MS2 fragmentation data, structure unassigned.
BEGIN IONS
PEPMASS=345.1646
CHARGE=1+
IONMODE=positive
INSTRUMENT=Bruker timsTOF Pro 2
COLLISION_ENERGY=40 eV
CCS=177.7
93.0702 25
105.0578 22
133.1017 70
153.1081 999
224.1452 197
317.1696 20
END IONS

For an [M+H]+ ion, the uncharged species has mass 345.1646 - 1.0073 = 344.1573 Da.
Mass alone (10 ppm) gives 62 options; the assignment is C16H25FN2O3S, error +1.0 ppm, RDBE 5.
Here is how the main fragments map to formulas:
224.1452 C13H19FNO+, loss of C3H7NO2S
153.1081 C10H14F+, loss of C6H12N2O3S
133.1017 C10H13+, loss of C6H13FN2O3S
The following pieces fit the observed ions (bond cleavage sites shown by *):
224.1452 *CCNC(=O)C12CC3CC(CC(F)(C3)C1)C2
153.1081 *C12CC3CC(C1)CC(F)(C3)C2
133.1017 *C12CC3CC(C1)CC(*)(C3)C2
The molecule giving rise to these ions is O=C(NCCN1CCCS1(=O)=O)C12CC3CC(CC(F)(C3)C1)C2 (C16H25FN2O3S).
